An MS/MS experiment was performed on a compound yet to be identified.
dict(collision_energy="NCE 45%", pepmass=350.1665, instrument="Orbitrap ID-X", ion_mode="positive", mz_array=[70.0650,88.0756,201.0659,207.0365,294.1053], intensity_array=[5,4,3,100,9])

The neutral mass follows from [M+H]+ as 350.1665 - 1.0073 = 349.1592 Da.
Taking C18H21F2N3O2 from the 27 candidates at 5 ppm (-2.7 ppm error, RDBE 9).
Top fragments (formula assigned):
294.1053 C14H14F2N3O2+, loss of butene (C4H8)
207.0365 C10H5F2N2O+, loss of C8H17NO
201.0659 C11H9N2O2+, loss of C7H13F2N
88.0756 C4H10NO+, loss of C14H12F2N2O
70.0650 C4H8N+, loss of C14H14F2N2O2
Parts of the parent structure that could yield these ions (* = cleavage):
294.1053 *n1cc(C(=O)N2CC(C)(O)C2)c(-c2ccc(F)cc2F)n1
207.0365 *C(=O)c1cn(*)nc1-c1ccc(F)cc1F
88.0756 *N1CC(C)(O)C1
70.0650 *N1CC(*)(C)C1
Solution: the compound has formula C18H21F2N3O2 and SMILES CC1(O)CN(C(=O)c2cn(C(C)(C)C)nc2-c2ccc(F)cc2F)C1.
